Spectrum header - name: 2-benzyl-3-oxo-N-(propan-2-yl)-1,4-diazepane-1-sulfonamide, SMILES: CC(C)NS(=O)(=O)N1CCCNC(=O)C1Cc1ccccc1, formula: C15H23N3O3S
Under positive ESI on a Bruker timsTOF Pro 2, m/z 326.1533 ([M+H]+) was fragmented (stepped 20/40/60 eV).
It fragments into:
134.0971 999
105.0704 910
177.1394 689
205.1340 286
239.0854 139
132.0813 64
160.1129 61
91.0546 58
CCS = 171.6
